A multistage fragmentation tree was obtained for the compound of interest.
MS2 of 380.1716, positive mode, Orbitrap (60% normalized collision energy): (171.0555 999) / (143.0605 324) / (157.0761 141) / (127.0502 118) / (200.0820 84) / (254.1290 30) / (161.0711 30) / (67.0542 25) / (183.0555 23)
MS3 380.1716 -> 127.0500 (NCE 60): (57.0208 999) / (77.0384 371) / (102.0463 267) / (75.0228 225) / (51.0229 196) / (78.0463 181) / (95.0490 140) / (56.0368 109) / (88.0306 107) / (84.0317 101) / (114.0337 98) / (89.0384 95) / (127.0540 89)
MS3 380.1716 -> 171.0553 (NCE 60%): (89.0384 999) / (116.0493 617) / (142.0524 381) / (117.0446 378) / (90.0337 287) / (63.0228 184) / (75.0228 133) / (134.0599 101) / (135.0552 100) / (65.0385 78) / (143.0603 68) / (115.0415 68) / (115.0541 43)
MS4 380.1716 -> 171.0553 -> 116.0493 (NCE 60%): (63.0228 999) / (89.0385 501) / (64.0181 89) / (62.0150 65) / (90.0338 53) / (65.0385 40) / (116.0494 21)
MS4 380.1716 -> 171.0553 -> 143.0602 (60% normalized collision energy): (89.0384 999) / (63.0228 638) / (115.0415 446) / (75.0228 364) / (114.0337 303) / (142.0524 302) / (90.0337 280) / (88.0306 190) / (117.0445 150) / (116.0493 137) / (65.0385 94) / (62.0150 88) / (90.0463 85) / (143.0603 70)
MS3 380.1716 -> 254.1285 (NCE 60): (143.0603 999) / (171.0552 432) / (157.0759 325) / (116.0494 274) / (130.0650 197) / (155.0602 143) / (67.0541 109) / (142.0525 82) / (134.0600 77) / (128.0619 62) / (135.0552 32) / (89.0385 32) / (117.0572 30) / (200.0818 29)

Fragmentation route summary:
C20H22N5O3+ -(C15H15N3O)-> C5H7N2O2+
C20H22N5O3+ -(C10H15N3O2)-> C10H7N2O+ -(C2HNO)-> C8H6N+
C20H22N5O3+ -(C10H15N3O2)-> C10H7N2O+ -(CO)-> C9H7N2+
C20H22N5O3+ -(C5H6N2O2)-> C15H16N3O+
- Ion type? [M+H]+
- Assigned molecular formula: C20H21N5O3
- Annotation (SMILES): COc1cnc(OC2CCN(C(=O)c3cccc(-n4cccn4)c3)CC2)nc1
